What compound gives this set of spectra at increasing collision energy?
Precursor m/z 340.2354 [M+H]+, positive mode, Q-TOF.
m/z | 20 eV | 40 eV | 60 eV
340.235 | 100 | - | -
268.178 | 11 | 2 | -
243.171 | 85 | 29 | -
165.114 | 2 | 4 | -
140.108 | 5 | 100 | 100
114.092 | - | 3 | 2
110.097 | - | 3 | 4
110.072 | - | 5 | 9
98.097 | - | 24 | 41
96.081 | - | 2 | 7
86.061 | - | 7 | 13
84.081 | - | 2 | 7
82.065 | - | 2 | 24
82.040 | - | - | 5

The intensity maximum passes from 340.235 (C16H30N5O3+) at low energy to 140.108 (C8H14NO+) at high energy.
FRAGMENTS: 268.178 C12H22N5O2+; 243.171 C12H23N2O3+; 140.108 C8H14NO+; 98.097 C6H12N+; 86.061 C4H8NO+; 82.065 C5H8N+
FORMULA: C16H29N5O3
SMILES: CCn1ncnc1CN1CC(COCC(=O)N(C)C)OC(C)(C)C1
